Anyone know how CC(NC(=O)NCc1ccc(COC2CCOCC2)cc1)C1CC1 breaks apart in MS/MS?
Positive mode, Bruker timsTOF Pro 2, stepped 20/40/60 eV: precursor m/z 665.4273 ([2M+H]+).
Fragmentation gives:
333.218	100
265.155	2
231.150	78
188.143	3
163.087	34
146.061	9
120.081	10
105.070	3
86.097	14
Ion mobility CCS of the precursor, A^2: 272.4
